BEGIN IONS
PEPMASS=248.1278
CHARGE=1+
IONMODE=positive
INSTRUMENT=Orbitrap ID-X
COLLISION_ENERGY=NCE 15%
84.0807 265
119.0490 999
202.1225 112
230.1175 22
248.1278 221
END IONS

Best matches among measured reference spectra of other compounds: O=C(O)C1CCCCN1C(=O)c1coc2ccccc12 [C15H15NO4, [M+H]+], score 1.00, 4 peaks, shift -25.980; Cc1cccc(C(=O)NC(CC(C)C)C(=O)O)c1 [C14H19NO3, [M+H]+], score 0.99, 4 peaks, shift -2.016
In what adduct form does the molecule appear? [M+H]+
Exact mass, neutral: 247.1208
Formula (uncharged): C14H17NO3
What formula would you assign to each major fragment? 202.1225 C13H16NO+; 119.0490 C8H7O+; 84.0807 C5H10N+
Compound: 1-(3-METHYLBENZOYL)PIPERIDINE-2-CARBOXYLIC ACID
Tentative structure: C(=O)(O)C1CCCCN1C(=O)c1cccc(C)c1
